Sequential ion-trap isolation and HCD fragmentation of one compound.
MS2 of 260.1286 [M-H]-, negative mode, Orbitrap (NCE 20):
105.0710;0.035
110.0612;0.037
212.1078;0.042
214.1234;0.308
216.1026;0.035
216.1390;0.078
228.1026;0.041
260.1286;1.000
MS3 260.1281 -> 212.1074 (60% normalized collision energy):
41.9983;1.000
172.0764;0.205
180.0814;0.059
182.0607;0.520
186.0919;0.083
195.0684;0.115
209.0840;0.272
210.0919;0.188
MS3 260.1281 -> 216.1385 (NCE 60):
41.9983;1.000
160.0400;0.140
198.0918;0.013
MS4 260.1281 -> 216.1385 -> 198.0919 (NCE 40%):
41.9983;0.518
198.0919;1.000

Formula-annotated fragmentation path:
C15H18NO3- -(CH4O2)-> C14H14NO-
C15H18NO3- -(CO2)-> C14H18NO- -(CH6)-> C13H12NO-
formula: C15H19NO3
smiles: Cc1cc(C)cc(C(=O)N2CCCCC2C(=O)O)c1
name: 1-(3,5-DIMETHYLBENZOYL)PIPERIDINE-2-CARBOXYLIC ACID
